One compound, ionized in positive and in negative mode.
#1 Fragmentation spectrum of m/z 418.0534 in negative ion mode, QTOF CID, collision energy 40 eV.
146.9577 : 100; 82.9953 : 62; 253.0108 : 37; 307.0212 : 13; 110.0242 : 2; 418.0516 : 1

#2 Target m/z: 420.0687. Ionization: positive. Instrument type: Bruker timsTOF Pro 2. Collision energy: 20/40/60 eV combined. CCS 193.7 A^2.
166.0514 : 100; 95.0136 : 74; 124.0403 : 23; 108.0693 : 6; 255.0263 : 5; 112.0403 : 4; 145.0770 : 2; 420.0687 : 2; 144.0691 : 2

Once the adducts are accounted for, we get 419.0607 from 418.0534 as [M-H]-; 419.0614 from 420.0687 as [M+H]+.
1. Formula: C18H17N3O5S2
2. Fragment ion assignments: from the [M-H]- precursor, 307.0212 C13H11N2O3S2-; 253.0108 C10H9N2O2S2-; 146.9577 C4H3O2S2-; 82.9953 C4H3S-
3. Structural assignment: S(=O)(=O)(Nc1ccccc1NC(=O)CCNC(=O)c1ccoc1)c1cccs1
4. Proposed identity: 3-[(furan-3-yl)formamido]-N-[2-(thiophene-2-sulfonamido)phenyl]propanamide
